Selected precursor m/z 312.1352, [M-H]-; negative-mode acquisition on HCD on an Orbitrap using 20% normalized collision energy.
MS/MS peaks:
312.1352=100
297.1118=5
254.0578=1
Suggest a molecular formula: C17H19N3O3
Peak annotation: 297.1118 C16H15N3O3-
Which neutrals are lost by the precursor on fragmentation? CH3 (a methyl radical) to 297.1118
Candidate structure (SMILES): COc1cc(NC(=O)c2cccnc2)ccc1NC(=O)C(C)C
